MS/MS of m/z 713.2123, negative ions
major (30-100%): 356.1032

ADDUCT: [2M-H]-
FORMULA: C16H15F4N3O2
INSTRUMENT: Bruker timsTOF Pro 2
COLLISION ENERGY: 20 eV
CCS: 244.5
